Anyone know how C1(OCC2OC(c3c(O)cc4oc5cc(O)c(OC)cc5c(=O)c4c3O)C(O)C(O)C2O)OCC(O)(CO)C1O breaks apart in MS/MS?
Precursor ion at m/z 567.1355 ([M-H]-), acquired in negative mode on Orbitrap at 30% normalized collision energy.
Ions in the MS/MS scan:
#m/z rel_int
272.0314 2
315.0500 100
345.0602 28
357.0603 3
399.0710 4
567.1342 13
